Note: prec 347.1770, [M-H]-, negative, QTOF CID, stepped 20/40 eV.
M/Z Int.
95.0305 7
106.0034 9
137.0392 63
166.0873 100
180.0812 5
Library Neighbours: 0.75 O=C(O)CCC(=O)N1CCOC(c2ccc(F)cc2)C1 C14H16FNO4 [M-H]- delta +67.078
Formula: C19H25FN2O3
Smiles: C(=O)(NCC(=O)N1CCOC(c2cccc(F)c2)C1)C1CCCCC1
